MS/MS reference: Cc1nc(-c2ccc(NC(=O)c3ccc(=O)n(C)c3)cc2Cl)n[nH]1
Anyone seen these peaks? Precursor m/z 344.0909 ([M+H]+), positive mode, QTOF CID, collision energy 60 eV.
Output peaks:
<mz>95.014</mz><i>46</i>
<mz>108.046</mz><i>35</i>
<mz>133.064</mz><i>16</i>
<mz>136.040</mz><i>100</i>
<mz>141.022</mz><i>26</i>
<mz>153.022</mz><i>12</i>
<mz>168.033</mz><i>15</i>
<mz>174.091</mz><i>42</i>
<mz>181.041</mz><i>16</i>
<mz>209.060</mz><i>70</i>
<mz>210.053</mz><i>15</i>
<mz>235.039</mz><i>16</i>
CCS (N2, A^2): 189.3
